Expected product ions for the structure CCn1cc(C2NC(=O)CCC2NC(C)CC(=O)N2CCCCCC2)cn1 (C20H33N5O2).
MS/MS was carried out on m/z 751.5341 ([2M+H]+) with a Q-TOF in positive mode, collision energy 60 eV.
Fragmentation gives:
[142.123,37](C8H16NO+) [168.139,52](C10H18NO+) [185.165,100](C10H21N2O+) [192.115,59] [218.131,77] [235.157,31](C12H19N4O+) [260.143,85]
